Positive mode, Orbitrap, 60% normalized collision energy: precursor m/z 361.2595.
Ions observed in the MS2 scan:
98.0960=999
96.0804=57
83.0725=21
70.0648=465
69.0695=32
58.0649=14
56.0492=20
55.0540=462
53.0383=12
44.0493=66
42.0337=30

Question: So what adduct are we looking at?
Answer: [M+H]+
Question: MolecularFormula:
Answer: C20H32N4O2
Question: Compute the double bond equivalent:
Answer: 7
Question: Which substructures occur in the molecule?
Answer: methoxy, tertiary amine, urea, benzene ring, piperidine
Question: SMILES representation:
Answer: COCc1cccc(NC(=O)NC2CCN(C3CCN(C)CC3)CC2)c1
